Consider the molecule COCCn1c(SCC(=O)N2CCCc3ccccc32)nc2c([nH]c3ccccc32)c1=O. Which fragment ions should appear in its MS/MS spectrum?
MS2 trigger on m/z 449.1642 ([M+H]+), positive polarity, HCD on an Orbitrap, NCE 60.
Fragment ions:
peak_mz: [189.066,171.055,230.038,258.033,59.049,199.050,118.065,84.080,244.054,101.023,201.011,316.074,129.054,143.060,146.096,146.060]
i: [1.00,0.95,0.73,0.47,0.44,0.24,0.19,0.17,0.07,0.05,0.04,0.04,0.03,0.03,0.02,0.02]
